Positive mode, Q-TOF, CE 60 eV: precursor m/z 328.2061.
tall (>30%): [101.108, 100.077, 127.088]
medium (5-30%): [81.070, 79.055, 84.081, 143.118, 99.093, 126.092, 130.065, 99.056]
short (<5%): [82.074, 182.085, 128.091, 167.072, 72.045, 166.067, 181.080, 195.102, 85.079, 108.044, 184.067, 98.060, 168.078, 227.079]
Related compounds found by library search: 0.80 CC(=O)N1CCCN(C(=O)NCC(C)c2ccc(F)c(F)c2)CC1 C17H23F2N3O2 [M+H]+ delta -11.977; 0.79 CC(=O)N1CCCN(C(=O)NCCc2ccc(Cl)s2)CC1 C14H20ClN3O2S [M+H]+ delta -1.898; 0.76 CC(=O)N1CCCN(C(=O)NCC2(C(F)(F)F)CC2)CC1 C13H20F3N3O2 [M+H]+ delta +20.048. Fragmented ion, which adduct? [M+H]+. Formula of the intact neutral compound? C16H29N3O2S. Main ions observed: 127.088 C6H11N2O+; 101.108 C5H13N2+; 100.077 C5H10NO+; 81.070 C6H9+; 79.055 C6H7+. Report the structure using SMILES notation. CCSC1CCCC(NC(=O)N2CCCN(C(C)=O)CC2)C1. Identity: 4-acetyl-N-[3-(ethylsulfanyl)cyclohexyl]-1,4-diazepane-1-carboxamide.
